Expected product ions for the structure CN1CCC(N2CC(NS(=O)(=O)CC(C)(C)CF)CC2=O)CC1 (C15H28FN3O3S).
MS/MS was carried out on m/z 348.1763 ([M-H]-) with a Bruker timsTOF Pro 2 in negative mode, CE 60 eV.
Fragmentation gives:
mass/charge | Intensity | ion
63.9626 | 19 | O2S-
64.9705 | 28 | HO2S-
64.9769 | 5 | 
70.9962 | 8 | C3H3S-
78.9729 | 5 | HNO2S-
79.9799 | 13 | H2NO2S-
79.9846 | 5 | 
91.9816 | 70 | CH2NO2S-
95.0247 | 28 | C4H3N2O-
101.0065 | 27 | C4H5OS-
119.0153 | 7 | 
142.9909 | 100 | 
148.0433 | 27 | C5H10NO2S-
194.1278 | 10 | 
224.0846 | 4 | 
241.0895 | 43 | 
CCS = 189.6
